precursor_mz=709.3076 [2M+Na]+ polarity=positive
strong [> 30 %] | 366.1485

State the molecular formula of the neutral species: C20H22FNO3
Determine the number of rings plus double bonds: 10
MS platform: Bruker timsTOF Pro 2
Which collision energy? 40 eV
Collision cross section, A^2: 259.9
